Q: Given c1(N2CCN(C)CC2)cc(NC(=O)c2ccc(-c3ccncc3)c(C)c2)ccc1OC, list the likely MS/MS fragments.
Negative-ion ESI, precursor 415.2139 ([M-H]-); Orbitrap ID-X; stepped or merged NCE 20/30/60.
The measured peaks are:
# large
400.189, 415.212
# medium
315.112, 316.109, 328.108, 330.123
